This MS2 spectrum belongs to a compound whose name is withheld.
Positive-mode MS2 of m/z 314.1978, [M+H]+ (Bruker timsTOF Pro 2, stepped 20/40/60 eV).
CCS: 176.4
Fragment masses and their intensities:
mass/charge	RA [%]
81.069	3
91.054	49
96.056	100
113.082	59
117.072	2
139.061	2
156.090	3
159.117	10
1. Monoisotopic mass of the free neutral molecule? 313.1903
2. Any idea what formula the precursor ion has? C17H24N5O+
3. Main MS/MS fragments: 159.117 C12H15+, 113.082 C4H9N4+, 96.056 C4H6N3+, 91.054 C7H7+, 81.069 C6H9+
4. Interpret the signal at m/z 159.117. C12H15+
5. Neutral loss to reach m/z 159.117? C5H9N5O
6. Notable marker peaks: 91.054 = benzyl/tropylium
7. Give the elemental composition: C17H23N5O
8. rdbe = 9
9. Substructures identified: urea, benzene ring
10. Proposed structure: CC(NC(=O)NC(c1ccccc1)C1CCCC1)c1nc[nH]n1
11. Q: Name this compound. 1-[cyclopentyl(phenyl)methyl]-3-[1-(1H-1,2,4-triazol-3-yl)ethyl]urea
